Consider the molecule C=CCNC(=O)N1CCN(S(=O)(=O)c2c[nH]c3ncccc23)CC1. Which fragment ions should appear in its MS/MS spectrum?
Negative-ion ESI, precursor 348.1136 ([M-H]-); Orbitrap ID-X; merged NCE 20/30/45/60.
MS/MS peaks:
265.076 100
348.114 60
132.033 42
180.000 26
117.046 13
116.038 11
184.043 4
79.957 3
